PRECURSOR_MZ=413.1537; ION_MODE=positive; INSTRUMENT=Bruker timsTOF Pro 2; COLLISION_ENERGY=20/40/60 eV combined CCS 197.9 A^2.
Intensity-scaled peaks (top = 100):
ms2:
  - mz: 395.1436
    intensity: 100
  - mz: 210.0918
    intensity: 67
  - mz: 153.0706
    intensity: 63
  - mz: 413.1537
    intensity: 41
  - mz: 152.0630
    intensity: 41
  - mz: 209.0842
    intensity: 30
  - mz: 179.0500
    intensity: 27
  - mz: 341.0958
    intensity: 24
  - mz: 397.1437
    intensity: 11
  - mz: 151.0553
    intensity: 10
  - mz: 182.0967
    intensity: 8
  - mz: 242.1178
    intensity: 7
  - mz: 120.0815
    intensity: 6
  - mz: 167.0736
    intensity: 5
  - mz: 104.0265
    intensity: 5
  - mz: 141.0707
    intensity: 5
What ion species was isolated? [M+H]+. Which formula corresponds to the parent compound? C22H24N2O4S. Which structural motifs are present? amide; alcohol; sulfonamide; benzene ring; pyrrolidine. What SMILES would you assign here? CN(C(=O)c1ccc(S(=O)(=O)N2CC3CC4CC3C2C4O)cc1)c1ccccc1. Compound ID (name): 4-({2-hydroxy-4-azatricyclo[4.2.1.0,3,7]nonan-4-yl}sulfonyl)-N-methyl-N-phenylbenzamide.
